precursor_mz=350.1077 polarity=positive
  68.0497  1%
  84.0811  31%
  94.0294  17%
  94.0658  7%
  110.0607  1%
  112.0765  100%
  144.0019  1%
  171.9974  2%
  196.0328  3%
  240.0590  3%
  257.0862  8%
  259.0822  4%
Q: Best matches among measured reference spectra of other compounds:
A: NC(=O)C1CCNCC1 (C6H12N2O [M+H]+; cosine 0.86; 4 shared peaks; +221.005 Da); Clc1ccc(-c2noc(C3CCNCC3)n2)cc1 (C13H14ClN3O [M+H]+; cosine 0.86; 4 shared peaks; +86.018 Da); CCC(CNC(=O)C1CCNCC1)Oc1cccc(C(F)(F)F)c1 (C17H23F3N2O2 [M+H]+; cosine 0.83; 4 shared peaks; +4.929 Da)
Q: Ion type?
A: [M+H]+
Q: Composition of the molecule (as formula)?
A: C17H17ClFN3O2
Q: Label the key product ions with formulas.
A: 257.0862 C12H15ClFN2O+, 240.0590 C12H12ClFNO+, 112.0765 C6H10NO+, 84.0811 C5H10N+
Q: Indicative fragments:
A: 84.0811 = tetrahydropyridinium (piperidine type)
Q: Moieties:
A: amide; benzene ring; piperidine; aryl fluoride; aryl chloride
Q: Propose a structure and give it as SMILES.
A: O=C(Nc1ccc(F)c(Cl)c1)C1CCN(C(=O)c2ccc[nH]2)CC1
Q: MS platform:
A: Bruker timsTOF Pro 2
Q: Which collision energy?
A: 40 eV
Q: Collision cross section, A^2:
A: 180.8
